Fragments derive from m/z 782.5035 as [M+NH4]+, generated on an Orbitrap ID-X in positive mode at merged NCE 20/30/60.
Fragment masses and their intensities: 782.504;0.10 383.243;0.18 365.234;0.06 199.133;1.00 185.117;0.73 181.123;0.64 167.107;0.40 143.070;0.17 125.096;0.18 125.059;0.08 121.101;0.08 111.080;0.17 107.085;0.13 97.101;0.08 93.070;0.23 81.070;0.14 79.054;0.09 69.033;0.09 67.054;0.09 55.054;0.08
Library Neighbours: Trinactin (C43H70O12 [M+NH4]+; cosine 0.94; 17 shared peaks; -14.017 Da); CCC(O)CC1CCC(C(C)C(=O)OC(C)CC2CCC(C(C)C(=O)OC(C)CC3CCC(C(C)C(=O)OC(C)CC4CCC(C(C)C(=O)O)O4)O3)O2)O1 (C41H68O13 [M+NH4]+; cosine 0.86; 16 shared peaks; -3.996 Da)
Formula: C42H68O12
Precursor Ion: C42H72NO12+
Np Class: Polyketides / Polyethers
Groups: lactone
Smiles: C12CCC(O1)C(C)C(=O)OC(C)CC1CCC(O1)C(C)C(=O)OC(CC)CC1CCC(O1)C(C)C(=O)OC(C)CC1CCC(O1)C(C)C(=O)OC(CC)C2
Name: Dinactin
